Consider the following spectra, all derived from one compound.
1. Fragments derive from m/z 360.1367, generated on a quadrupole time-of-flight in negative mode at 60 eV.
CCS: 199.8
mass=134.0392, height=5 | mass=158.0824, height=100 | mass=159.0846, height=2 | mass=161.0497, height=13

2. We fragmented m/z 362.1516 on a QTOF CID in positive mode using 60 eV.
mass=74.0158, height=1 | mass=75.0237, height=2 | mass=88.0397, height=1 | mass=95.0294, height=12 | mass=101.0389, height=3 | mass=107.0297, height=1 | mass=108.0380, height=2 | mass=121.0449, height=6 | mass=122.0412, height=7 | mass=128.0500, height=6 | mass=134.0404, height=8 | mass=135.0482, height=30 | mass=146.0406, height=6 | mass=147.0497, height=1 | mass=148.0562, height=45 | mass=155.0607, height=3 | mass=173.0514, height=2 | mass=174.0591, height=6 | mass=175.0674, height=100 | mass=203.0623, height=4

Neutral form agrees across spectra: 361.1440 from 360.1367 as [M-H]-; 361.1443 from 362.1516 as [M+H]+.
1. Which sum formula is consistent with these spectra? C18H20FN3O4
2. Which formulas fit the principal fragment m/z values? from the [M+H]+ precursor, 203.0623 C11H8FN2O+; 175.0674 C10H8FN2+; 174.0591 C10H7FN2+; 146.0406 C9H5FN+; 95.0294 C6H4F+
3. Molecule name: 2-{2-[1-(4-fluorophenyl)-1H-pyrazol-3-yl]-N-(oxan-4-yl)acetamido}acetic acid
4. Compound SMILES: O=C(O)CN(C(=O)Cc1ccn(-c2ccc(F)cc2)n1)C1CCOCC1
